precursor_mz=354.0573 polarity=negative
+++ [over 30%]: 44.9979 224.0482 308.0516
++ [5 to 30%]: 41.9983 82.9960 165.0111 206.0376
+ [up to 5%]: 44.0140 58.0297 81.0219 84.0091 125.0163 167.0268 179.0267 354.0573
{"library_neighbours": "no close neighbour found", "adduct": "[M+HCOO]-", "formula": "C15H16ClNO2S", "fragments": "308.0516 C15H15ClNO2S-, 224.0482 C11H11ClNO2-, 165.0111 C9H6ClO-, 82.9960 C4H3S-, 41.9983 CNO-", "groups": "amide, alcohol, benzene ring, thiophene, aryl chloride", "smiles": "C(O)(CNC(=O)CCc1cccc(Cl)c1)c1cccs1", "instrument": "Orbitrap ID-X, MSn scans merged into one pseudo-MS2", "collision_energy": "merged NCE 15/20/40/60"}
